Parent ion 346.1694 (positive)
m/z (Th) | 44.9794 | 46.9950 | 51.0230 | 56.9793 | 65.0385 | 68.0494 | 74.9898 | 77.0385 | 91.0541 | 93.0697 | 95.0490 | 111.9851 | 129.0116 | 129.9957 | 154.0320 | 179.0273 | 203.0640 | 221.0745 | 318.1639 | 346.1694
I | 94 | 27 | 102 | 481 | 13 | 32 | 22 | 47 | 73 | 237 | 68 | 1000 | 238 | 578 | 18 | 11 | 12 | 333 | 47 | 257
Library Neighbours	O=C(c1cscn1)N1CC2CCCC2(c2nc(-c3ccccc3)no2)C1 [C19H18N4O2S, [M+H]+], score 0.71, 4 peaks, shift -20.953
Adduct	[M+H]+
Neutral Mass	345.1623
Formula	C17H23N5OS
Precursor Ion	C17H24N5OS+
Fragments	221.0745 C11H13N2OS+, 129.0116 C4H5N2OS+, 111.9851 C4H2NOS+, 95.0490 C6H7O+, 93.0697 C7H9+, 91.0541 C7H7+, 77.0385 C6H5+, 51.0230 C4H3+
Smiles	CC(C)(C)c1cn(C2CC3CCC(C2)N3C(=O)c2cscn2)nn1
Instrument	Orbitrap ID-X, MSn scans merged into one pseudo-MS2
Collision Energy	merged NCE 20/30/40/60
